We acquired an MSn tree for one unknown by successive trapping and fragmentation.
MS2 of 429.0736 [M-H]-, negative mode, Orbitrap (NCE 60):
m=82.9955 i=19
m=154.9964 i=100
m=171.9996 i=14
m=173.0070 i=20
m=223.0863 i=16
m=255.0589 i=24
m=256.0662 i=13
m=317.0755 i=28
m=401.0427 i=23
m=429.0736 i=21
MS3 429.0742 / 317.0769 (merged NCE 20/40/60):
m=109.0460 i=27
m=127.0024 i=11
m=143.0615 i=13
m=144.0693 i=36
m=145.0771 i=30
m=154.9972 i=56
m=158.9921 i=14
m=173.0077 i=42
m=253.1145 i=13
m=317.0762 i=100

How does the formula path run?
C21H18FN2O3S2-, minus C5H4OS gives C16H14FN2O2S-
- Anyone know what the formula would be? C21H19FN2O3S2
- Which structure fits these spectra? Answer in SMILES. Cc1cc(F)ccc1S(=O)(=O)Nc1ccc2c(c1)N(C(=O)c1cccs1)CCC2
